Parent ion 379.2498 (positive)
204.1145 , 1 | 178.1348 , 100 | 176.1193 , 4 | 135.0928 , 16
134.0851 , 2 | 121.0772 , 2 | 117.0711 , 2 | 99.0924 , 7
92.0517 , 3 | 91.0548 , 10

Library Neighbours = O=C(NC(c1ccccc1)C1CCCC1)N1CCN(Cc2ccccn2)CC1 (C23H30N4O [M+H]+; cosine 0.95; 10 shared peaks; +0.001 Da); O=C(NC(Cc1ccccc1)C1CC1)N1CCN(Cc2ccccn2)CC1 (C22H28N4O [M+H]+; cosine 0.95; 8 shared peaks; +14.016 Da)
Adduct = [M+H]+
Candidate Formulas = C10H29F3N10O2 (-0.5 ppm), C23H30N4O (+1.5 ppm), C15H31F5N4O (+1.9 ppm), C19H38O5S (-3.9 ppm), C16H35N4O4P (+7.7 ppm); 29 CHNOPSFCl formulas within 10 ppm
Formula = C23H30N4O
Precursor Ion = C23H31N4O+
Fragments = 178.1348 C10H16N3+; 135.0928 C8H11N2+; 91.0548 C7H7+
Name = N-(2-cyclobutyl-1-phenylethyl)-4-[(pyridin-2-yl)methyl]piperazine-1-carboxamide
Smiles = O=C(NC(CC1CCC1)c1ccccc1)N1CCN(Cc2ccccn2)CC1
Instrument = Bruker timsTOF Pro 2
Collision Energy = 40 eV
Ccs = 188.5
